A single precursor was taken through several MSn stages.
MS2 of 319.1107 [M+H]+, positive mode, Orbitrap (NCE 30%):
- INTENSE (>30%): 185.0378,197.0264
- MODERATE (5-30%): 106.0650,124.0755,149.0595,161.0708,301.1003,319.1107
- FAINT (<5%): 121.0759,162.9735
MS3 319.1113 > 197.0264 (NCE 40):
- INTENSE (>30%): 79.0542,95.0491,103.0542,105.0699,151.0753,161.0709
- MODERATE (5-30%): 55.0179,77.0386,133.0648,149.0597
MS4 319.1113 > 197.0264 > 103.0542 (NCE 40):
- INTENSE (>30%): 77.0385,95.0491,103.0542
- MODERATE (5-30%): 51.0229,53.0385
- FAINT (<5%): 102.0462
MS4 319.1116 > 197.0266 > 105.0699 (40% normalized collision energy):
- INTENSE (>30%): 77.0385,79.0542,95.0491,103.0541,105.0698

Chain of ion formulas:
C16H19N2O3S+ -(C7H10N2)-> C9H9O3S+ -(CH2O3S)-> C8H7+
C16H19N2O3S+ -(C7H10N2)-> C9H9O3S+ -(CO3S)-> C8H9+
Formula	C16H18N2O3S
Smiles	Cc1cccnc1CNS(=O)(=O)c1ccc2c(c1)CC(C)O2
